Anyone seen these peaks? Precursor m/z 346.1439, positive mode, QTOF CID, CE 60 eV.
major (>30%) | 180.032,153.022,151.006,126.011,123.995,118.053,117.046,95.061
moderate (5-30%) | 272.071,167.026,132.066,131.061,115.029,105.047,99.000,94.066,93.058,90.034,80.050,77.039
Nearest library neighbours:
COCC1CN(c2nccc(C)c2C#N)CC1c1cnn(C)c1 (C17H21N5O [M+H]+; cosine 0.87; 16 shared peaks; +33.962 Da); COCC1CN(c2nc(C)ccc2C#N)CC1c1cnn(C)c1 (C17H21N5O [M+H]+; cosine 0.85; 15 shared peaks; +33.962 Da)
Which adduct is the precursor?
[M+H]+
MONOISOTOPIC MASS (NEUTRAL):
345.1356
Which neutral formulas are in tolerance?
C15H19N7OS (-1.6 ppm), C17H20ClN5O (+2.9 ppm), C11H27N3O5S2 (-7.5 ppm); 64 CHNOPSFCl formulas within 10 ppm
Best-fit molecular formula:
C17H20ClN5O
Which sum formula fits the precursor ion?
C17H21ClN5O+
Functional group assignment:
methoxy; nitrile; pyridine; pyrrolidine; pyrazole; aryl chloride
Can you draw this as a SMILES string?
COCC1CN(c2ncc(Cl)c(C)c2C#N)CC1c1cnn(C)c1
